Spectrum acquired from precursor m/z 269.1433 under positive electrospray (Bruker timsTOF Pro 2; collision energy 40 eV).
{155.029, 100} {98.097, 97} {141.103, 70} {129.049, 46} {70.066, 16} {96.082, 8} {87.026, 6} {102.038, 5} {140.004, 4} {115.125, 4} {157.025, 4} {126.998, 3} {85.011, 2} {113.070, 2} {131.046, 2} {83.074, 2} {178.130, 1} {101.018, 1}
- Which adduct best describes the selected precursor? [M+H]+
- Formula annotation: C12H20N4OS
- Annotate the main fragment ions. 155.029 C6H7N2OS+, 141.103 C7H13N2O+, 129.049 C5H9N2S+, 98.097 C6H12N+, 70.066 C4H8N+
- Structural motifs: tertiary amine, urea, piperidine, thiazole
- Propose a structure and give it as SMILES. CCc1cnc(NC(=O)NC2CCN(C)CC2)s1
